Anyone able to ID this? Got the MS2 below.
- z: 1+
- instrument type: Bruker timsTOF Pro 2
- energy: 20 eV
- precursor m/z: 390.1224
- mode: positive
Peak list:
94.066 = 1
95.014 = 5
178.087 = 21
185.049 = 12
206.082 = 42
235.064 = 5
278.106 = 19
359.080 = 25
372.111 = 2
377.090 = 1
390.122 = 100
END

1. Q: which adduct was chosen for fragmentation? [M+H]+
2. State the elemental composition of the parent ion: C19H21ClN3O4+
3. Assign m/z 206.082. C11H12NO3+
4. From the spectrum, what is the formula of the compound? C19H20ClN3O4
5. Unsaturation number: 11
6. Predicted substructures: amide, benzene ring, piperidine, furan, aryl chloride
7. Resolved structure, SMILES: CNC(=O)c1cc(NC(=O)C2CCN(C(=O)c3ccoc3)CC2)ccc1Cl
8. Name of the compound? N-[4-chloro-3-(methylcarbamoyl)phenyl]-1-(furan-3-carbonyl)piperidine-4-carboxamide
